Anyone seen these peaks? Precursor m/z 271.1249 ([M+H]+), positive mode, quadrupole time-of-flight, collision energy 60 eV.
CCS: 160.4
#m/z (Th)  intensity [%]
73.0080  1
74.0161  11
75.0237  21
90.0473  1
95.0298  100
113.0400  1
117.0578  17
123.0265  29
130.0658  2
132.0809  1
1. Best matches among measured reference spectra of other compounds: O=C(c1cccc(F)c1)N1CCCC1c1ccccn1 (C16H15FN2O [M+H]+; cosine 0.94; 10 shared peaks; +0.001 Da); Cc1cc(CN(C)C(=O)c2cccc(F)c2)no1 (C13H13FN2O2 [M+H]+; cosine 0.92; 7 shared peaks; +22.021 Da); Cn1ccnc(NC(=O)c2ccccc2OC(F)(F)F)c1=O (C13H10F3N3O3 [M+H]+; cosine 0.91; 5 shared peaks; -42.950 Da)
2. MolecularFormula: C16H15FN2O
3. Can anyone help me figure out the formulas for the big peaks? 117.0578 C8H7N+, 95.0298 C6H4F+
4. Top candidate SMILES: O=C(c1ccc(F)cc1)N1CCCC1c1ccccn1
